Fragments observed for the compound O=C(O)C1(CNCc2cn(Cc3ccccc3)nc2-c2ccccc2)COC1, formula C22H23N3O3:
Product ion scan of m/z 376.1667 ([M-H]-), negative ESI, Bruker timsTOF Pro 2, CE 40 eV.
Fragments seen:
{"mz": [233.109,224.083,130.067,114.048,197.059,196.051,156.069,288.114,142.053,316.145,376.167,262.138,231.092,168.056,170.072,245.110,142.067,91.054],
 "intensity": [1.00,0.63,0.58,0.55,0.27,0.25,0.12,0.12,0.11,0.08,0.07,0.06,0.05,0.05,0.04,0.03,0.02,0.02]}
CCS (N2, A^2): 196.5
